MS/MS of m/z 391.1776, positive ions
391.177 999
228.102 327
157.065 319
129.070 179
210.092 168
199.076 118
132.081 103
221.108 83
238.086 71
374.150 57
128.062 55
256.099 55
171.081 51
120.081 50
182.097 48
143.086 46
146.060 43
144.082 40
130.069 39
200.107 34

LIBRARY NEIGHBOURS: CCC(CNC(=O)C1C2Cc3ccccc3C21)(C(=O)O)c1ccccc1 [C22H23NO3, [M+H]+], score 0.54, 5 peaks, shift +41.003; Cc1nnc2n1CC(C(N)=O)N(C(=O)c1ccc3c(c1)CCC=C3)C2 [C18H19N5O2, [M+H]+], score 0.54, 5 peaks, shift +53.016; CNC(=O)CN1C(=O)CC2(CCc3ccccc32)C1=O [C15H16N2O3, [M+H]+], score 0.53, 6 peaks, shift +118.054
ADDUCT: [M+H]+
NEUTRAL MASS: 390.1692
CANDIDATE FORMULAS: C22H22N4O3 (+2.9 ppm), C12H20F2N10O3 (+3.9 ppm), C12H23ClF4N8 (+8.4 ppm); 110 CHNOPSFCl formulas within 10 ppm
FORMULA: C22H22N4O3
PRECURSOR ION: C22H23N4O3+
SMILES: O=C(CC1CCC(=O)NC1=O)NCc1cccc(Cn2cnc3ccccc32)c1
INSTRUMENT: Bruker timsTOF Pro 2
COLLISION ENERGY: 20/40/60 eV combined
CCS: 187.2
